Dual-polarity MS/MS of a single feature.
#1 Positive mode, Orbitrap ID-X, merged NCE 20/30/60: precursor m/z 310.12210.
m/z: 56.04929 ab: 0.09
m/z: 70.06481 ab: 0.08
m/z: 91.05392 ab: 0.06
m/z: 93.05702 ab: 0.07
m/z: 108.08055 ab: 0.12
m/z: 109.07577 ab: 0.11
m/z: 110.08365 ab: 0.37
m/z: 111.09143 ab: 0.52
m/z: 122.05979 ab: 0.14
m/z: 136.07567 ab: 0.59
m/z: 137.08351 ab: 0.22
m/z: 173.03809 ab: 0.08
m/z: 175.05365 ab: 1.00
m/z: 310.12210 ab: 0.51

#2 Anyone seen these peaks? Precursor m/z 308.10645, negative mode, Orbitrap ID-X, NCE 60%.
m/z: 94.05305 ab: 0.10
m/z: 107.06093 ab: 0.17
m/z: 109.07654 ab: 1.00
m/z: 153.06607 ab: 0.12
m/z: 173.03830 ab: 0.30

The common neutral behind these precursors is 309.1148 from 310.12210 as [M+H]+; 309.1137 from 308.10645 as [M-H]-.
FORMULA	C14H19N3O3S
FRAGMENTS	from the [M-H]- precursor, 173.03830 C6H9N2O2S-; 109.07654 C6H9N2-; 107.06093 C6H7N2-; 94.05305 C5H6N2-
SMILES	CCc1ccc(O)c(NS(=O)(=O)c2c(C)nn(C)c2C)c1
